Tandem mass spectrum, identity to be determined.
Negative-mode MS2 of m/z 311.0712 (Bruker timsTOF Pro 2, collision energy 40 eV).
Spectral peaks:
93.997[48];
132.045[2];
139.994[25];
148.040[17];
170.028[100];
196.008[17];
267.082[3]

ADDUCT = [M-H]-
FORMULA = C13H16N2O5S
SMILES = CNS(=O)(=O)c1ccc(C(=O)N2CCC(C(=O)O)C2)cc1
